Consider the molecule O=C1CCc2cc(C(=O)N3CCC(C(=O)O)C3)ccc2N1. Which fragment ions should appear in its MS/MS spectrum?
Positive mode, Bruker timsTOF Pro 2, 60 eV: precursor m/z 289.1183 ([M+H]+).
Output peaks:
{"msms": {"77.0389": 11, "78.0343": 3, "91.0546": 51, "92.0500": 2, "104.0500": 32, "116.0501": 5, "117.0579": 54, "118.0657": 100, "132.0450": 6, "146.0610": 35, "174.0559": 44}}
